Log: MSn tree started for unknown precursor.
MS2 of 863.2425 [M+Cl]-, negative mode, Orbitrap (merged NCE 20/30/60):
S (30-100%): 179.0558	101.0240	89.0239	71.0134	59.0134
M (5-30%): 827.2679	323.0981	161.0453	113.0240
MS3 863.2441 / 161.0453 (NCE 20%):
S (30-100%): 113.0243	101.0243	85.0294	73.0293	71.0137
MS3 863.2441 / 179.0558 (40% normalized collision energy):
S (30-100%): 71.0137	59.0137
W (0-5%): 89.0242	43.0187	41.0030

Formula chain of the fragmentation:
C30H52ClO26-, minus C24H43ClO21 gives C6H9O5-
C30H52ClO26-, minus C24H41ClO20 gives C6H11O6-
Question: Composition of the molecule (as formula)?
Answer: C30H52O26
Question: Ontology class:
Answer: Carbohydrates and carbohydrate conjugates
Question: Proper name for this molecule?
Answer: 1F-Fructofuranosylnystose
Question: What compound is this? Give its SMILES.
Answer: OCC1OC(OC2(COC3(COC4(COC5(CO)OC(CO)C(O)C5O)OC(CO)C(O)C4O)OC(CO)C(O)C3O)OC(CO)C(O)C2O)C(O)C(O)C1O
Question: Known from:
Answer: Saussurea costus, Allium cepa
